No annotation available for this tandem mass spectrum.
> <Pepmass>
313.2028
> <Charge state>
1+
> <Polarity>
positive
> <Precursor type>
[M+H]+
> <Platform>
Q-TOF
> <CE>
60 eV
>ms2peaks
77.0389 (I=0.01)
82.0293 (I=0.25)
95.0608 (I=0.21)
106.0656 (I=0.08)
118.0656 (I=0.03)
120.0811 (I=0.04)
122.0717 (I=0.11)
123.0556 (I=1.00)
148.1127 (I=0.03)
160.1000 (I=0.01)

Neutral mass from [M+H]+: 313.2028 - 1.0073 = 312.1955 Da.
There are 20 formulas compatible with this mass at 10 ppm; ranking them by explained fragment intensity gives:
C18H24N4O +1.6 ppm, 100%
C15H25FN4O2 -2.0 ppm, 100%
C15H28N4OS -9.2 ppm, 100%
C16H29N2O2P -3.7 ppm, 94%
C17H29ClN2O -4.2 ppm, 91%
Rather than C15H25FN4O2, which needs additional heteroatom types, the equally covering C18H24N4O is selected (+1.6 ppm, RDBE 9).
So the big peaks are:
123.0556 C6H7N2O+, loss of C12H18N2
122.0717 C6H8N3+, loss of C12H17NO
106.0656 C7H8N+, loss of C11H17N3O
95.0608 C5H7N2+, loss of C13H18N2O
82.0293 C4H4NO+, loss of C14H21N3
Structural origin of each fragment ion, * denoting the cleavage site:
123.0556 *C(=O)c1nc(C)[nH]c1C
95.0608 *c1nc(C)[nH]c1C
The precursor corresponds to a C18H24N4O species with structure CCC1CN(c2ccccc2)CCN1C(=O)c1nc(C)[nH]c1C.
